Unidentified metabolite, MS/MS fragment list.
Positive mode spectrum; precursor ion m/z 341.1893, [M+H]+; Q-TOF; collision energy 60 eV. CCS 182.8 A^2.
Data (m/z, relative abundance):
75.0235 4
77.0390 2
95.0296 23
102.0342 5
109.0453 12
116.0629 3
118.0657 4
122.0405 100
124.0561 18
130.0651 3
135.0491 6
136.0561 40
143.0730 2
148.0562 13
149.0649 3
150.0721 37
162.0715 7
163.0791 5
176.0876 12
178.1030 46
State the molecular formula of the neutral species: C18H21FN6. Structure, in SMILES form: CCc1cc(NC2CCCN(c3ccccc3F)C2)n2ncnc2n1.
